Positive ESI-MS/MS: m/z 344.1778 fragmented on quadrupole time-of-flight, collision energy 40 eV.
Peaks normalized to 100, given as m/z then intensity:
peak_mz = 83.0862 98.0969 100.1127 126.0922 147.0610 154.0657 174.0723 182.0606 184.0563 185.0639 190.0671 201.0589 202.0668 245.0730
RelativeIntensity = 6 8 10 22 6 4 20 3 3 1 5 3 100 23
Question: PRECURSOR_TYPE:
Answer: [M+H]+
Question: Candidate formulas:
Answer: C21H26ClNO (+0.7 ppm), C10H24F2N7O2P (+2.4 ppm), C19H22FN3O2 (+2.7 ppm); 44 CHNOPSFCl formulas within 10 ppm
Question: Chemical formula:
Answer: C19H22FN3O2
Question: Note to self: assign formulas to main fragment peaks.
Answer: 245.0730 C13H10FN2O2+; 202.0668 C12H9FNO+; 174.0723 C11H9FN+; 126.0922 C7H12NO+; 100.1127 C6H14N+
Question: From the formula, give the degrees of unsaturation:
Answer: 10
Question: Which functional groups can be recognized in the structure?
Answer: urea; benzene ring; pyridine; piperidine; aryl fluoride
Question: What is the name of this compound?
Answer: N-{[2-(3-fluorophenoxy)pyridin-3-yl]methyl}-2-methylpiperidine-1-carboxamide
Question: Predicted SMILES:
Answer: CC1CCCCN1C(=O)NCc1cccnc1Oc1cccc(F)c1
